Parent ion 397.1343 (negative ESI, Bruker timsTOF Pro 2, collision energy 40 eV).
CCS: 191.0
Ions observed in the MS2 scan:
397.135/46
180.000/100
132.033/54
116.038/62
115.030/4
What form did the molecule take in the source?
[M-H]-
State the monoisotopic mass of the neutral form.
398.1413
Formula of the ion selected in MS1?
C20H21N4O3S-
What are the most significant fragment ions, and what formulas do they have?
180.000 C7H4N2O2S-, 116.038 C7H4N2-, 115.030 C7H3N2-
What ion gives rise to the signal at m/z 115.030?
C7H3N2-
Anyone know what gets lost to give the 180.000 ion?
C13H17N2O
What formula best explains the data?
C20H22N4O3S
rdbe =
12
Which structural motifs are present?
amide; sulfonamide; benzene ring; pyridine; piperidine
Structure, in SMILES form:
O=C(NCC1CCCCN1S(=O)(=O)c1c[nH]c2ncccc12)c1ccccc1
